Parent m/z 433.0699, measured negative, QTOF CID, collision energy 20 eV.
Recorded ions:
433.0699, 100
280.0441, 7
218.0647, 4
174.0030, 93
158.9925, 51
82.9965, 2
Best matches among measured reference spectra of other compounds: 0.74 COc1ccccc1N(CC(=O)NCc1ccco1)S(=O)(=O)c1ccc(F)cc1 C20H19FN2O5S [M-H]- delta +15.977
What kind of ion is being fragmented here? [M-H]-
Formulas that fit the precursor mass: C20H19FN2O4S2 (+0.3 ppm), C18H19ClN6OS2 (+4.9 ppm), C20H14N6O4S (-5.9 ppm), C15H24ClFO9S (-9.6 ppm); 333 CHNOPSFCl formulas within 10 ppm
Proposed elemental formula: C20H19FN2O4S2
Peak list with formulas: 218.0647 C12H12NOS-; 174.0030 C6H5FNO2S-; 158.9925 C6H4FO2S-
SMILES: COc1ccccc1N(CC(=O)NCc1cccs1)S(=O)(=O)c1ccc(F)cc1
